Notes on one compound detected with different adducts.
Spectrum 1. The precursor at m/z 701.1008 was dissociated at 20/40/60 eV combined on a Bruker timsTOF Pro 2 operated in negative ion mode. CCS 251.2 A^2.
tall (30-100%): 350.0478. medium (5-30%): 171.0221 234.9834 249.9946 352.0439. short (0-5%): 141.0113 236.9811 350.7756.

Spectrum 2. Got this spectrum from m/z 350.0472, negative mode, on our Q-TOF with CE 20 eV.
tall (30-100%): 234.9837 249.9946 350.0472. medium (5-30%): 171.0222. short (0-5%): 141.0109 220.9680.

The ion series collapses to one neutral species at 351.0540 from 701.1008 as [2M-H]-; 351.0545 from 350.0472 as [M-H]-.
So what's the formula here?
C13H18ClNO6S
Peak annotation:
from the [M-H]- precursor, 249.9946 C8H9ClNO4S-, 234.9837 C8H8ClO4S-, 171.0222 C8H8ClO2-
Predicted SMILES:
OC(=O)C(NS(=O)(=O)c1cc(Cl)c(OC)cc1OC)C(C)C
Can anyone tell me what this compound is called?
(2R)-2-(5-chloro-2,4-dimethoxybenzenesulfonamido)-3-methylbutanoic acid
